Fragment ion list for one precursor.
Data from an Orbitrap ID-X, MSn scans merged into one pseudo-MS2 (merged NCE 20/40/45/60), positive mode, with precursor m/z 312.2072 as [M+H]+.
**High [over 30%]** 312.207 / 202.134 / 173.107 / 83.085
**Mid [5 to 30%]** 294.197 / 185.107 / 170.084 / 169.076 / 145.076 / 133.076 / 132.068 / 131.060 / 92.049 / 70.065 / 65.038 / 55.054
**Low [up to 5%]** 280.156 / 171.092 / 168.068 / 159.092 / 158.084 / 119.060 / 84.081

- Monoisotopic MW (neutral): 311.1998
- What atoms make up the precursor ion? C19H26N3O+
- Fragment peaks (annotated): 202.134 C12H16N3+, 185.107 C12H13N2+, 173.107 C11H13N2+, 145.076 C9H9N2+, 83.085 C6H11+
- Formula: C19H25N3O
- Double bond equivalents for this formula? 9
- Compound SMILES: O=C(C1CCCCC1)N1CCCC(c2nc3ccccc3[nH]2)C1
